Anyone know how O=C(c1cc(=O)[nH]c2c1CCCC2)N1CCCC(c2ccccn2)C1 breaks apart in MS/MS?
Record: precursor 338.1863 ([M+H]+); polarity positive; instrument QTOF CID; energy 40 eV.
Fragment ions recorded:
w, ≤ 5 %	161.1079 / 163.1244
m, 5–30 %	120.0817 / 130.0659 / 146.0977 / 338.1872
s, > 30 %	148.0766 / 176.0713
Collision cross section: 182.5
